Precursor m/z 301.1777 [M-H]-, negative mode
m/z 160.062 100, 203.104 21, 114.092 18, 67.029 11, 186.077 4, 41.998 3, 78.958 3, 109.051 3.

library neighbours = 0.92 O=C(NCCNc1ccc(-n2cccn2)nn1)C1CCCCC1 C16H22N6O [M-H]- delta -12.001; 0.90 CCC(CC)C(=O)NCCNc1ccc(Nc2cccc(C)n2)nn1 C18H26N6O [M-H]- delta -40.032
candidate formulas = C15H22N6O (-1.8 ppm), C7H24ClFN10 (-2.7 ppm), C17H31ClS (+4.9 ppm); 8 CHNOPSFCl formulas within 5 ppm
formula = C15H22N6O
diagnostic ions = 41.998 = cyanate
smiles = CCC(CC)C(=O)NCCNc1ccc(-n2cccn2)nn1
instrument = Orbitrap ID-X
collision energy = NCE 45
